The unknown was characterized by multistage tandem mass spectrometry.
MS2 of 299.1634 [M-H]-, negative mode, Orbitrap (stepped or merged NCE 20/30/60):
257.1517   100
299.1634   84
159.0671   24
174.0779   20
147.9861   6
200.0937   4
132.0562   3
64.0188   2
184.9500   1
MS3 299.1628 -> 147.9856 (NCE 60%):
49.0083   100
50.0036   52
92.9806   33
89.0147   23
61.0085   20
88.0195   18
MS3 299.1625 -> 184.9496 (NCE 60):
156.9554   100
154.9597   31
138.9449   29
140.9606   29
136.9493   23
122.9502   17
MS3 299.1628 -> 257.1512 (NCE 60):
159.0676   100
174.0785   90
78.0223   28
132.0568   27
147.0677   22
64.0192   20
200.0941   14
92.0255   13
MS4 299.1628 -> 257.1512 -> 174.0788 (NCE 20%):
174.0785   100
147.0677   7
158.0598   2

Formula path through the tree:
C15H19N6O- -(C2H2O)-> C13H17N6- -(C5H9N)-> C8H8N5-
1. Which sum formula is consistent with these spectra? C15H20N6O
2. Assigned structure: CC(=O)N1CCC(Nc2ccc3nnc(C4CC4)n3n2)CC1
